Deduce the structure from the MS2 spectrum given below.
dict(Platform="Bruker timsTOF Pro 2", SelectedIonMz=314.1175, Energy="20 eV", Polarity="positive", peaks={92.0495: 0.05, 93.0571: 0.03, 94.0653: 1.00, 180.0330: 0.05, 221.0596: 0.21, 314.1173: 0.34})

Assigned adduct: [M+H]+. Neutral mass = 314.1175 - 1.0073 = 313.1102 Da.
Only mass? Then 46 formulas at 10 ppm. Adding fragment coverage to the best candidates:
C11H13F2N7O2 +1.1 ppm, 100%
C14H15N7S -2.4 ppm, 100%
C16H16ClN5 +2.6 ppm, 100%
C15H21Cl2N3 -3.3 ppm, 100%
C16H16ClN5 and C14H15N7S tie on the fragments. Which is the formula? C16H16ClN5 (+2.6 ppm, RDBE 11).
Peak-by-peak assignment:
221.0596 C10H10ClN4+, loss of C6H7N
180.0330 C8H7ClN3+, loss of C8H10N2
94.0653 C6H8N+, loss of C10H9ClN4
92.0495 C6H6N+, loss of C10H11ClN4
Cleavage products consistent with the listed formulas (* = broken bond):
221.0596 *N1CCN(c2ncc(C#N)cc2Cl)CC1
94.0653 *Cc1cccnc1
92.0495 *Cc1cccnc1
Result: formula C16H16ClN5, SMILES n1cccc(CN2CCN(c3ncc(C#N)cc3Cl)CC2)c1
